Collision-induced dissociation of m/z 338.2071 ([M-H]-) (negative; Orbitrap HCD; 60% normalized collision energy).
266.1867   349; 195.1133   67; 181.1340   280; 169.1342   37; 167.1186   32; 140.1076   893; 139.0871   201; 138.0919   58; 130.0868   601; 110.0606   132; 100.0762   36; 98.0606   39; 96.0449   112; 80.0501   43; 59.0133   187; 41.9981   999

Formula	C17H29N3O4
Fragments	140.1076 C8H14NO-, 130.0868 C6H12NO2-, 41.9981 CNO-
Diagnostic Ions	59.0133 = acetate or sugar cross-ring ion; 41.9981 = cyanate
Rdbe	5
Groups	carboxylic acid, amide, urea, piperidine, pyrrolidine
Smiles	C(=O)(C1CCCN(C(=O)N2CCCC2)C1)N(CCC(=O)O)C(C)C
